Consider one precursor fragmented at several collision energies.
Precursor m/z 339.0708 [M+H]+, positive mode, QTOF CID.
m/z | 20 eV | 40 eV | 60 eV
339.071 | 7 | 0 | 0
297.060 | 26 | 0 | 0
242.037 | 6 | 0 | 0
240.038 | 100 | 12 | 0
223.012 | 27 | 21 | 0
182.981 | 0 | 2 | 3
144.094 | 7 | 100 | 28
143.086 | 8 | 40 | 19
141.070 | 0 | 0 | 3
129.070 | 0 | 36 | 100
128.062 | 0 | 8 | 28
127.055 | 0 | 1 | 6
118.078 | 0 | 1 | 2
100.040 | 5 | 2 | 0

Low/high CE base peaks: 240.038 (C11H15BrN+) / 129.070 (C10H9+).
Which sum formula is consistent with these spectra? C15H19BrN2O2
Which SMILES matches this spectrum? CC(=O)NCC(=O)N1CCCC1c1ccc(Br)c(C)c1
